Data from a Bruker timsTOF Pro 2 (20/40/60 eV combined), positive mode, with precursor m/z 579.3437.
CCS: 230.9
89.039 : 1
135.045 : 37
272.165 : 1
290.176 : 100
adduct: [2M+H]+
formula: C17H23NO3
precursor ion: C34H47N2O6+
name: {3-[4-(oxolan-2-yl)piperidine-1-carbonyl]phenyl}methanol
smiles: c1cc(CO)cc(C(=O)N2CCC(C3CCCO3)CC2)c1
